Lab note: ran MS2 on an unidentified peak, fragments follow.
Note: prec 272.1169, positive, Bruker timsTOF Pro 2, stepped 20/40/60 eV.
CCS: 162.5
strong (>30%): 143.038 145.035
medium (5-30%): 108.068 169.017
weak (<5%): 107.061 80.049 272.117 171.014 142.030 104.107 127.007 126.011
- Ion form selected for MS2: [M+H]+
- Top-ranked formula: C12H18ClN3O2
- Report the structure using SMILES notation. Cc1nccc(NC(=O)NC(CO)C(C)C)c1Cl
